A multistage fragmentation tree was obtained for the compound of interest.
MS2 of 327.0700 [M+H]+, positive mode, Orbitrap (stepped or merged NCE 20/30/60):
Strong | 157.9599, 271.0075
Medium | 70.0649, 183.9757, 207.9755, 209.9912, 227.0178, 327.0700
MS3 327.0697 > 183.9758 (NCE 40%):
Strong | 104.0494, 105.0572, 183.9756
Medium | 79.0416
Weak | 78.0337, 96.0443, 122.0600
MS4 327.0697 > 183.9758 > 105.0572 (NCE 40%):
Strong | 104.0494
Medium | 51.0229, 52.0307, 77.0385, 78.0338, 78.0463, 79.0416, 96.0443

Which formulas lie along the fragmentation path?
C14H20BrN2O2+ -(C7H13NO2)-> C7H7BrN+ -(Br)-> C7H7N+
1. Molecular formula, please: C14H19BrN2O2
2. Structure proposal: CC(C)(C)OC(=O)N1CCCC1c1cncc(Br)c1
3. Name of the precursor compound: (R)-tert-butyl 2-(5-bromopyridin-3-yl)pyrrolidine-1-carboxylate
